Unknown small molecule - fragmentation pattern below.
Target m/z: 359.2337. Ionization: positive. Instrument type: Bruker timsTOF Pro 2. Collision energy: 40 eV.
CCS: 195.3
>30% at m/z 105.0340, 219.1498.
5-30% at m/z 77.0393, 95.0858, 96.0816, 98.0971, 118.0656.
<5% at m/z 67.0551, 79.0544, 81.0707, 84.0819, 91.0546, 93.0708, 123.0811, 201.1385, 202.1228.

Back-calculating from [M+H]+, 359.2337 - 1.0073 yields a neutral mass of 358.2264 Da.
29 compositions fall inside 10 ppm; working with C21H30N2O3 (+2.2 ppm; RDBE 8).
Fragment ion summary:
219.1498 C13H19N2O+, loss of C8H12O2
201.1385 C13H17N2+, loss of C8H14O3
118.0656 C8H8N+, loss of C13H23NO3
105.0340 C7H5O+, loss of C14H26N2O2; benzoyl
98.0971 C6H12N+, loss of C15H19NO3
96.0816 C6H10N+, loss of C15H21NO3
95.0858 C7H11+, loss of C14H20N2O3
91.0546 C7H7+, loss of C14H24N2O3
77.0393 C6H5+, loss of C15H26N2O3; phenyl
Our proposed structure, O=C(NCC1CCCN(C(=O)CCC2CCOCC2)C1)c1ccccc1, matches the formula C21H30N2O3.
